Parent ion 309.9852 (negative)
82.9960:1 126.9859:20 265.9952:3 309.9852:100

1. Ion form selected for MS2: [M-H]-
2. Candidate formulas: C9H11Cl2F4NS (-0.2 ppm), C12H9NO5S2 (+0.8 ppm), C13H8ClFNO3P (+3.3 ppm), C13H5N5OS2 (-3.5 ppm); 34 CHNOPSFCl formulas within 5 ppm
3. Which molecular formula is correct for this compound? C12H9NO5S2
4. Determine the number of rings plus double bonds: 9
5. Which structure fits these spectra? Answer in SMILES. c1(C(=O)NS(=O)(=O)c2ccccc2)ccc(C(=O)O)s1
6. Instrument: Orbitrap ID-X
7. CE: NCE 20%
